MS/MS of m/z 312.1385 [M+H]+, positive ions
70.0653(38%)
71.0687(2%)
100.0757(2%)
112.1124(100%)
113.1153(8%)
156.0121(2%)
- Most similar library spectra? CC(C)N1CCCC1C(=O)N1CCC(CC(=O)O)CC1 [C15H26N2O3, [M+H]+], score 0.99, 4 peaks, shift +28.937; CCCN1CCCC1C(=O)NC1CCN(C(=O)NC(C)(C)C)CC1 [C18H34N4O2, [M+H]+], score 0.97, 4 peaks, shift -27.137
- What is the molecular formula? C14H21N3O3S
- The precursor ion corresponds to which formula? C14H22N3O3S+
- Anything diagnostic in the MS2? 70.0653 = pyrrolinium (proline/pyrrolidine immonium)
- Structure, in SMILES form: Cc1nc(CNC(=O)C2CCCN2C(C)C)sc1C(=O)O
- Instrument: Bruker timsTOF Pro 2
- Which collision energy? 40 eV
- Collision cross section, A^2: 177.2
